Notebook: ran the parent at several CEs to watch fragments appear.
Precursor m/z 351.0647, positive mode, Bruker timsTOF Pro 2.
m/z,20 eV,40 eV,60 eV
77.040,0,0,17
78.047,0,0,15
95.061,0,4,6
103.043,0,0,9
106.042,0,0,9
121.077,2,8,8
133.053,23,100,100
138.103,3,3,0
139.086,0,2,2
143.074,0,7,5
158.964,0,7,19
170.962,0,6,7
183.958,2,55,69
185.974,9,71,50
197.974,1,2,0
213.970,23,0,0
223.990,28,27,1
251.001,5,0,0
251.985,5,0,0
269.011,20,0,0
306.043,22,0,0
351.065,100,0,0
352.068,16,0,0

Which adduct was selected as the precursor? [M+H]+
Assigned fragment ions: 213.970 C8H4Cl2N2O+; 158.964 C6H3Cl2N+; 78.047 C6H6+; 77.040 C6H5+
What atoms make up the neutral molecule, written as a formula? C17H16Cl2N2O2
Give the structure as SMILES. CC(CNC(=O)C(=O)Nc1cc(Cl)cc(Cl)c1)c1ccccc1
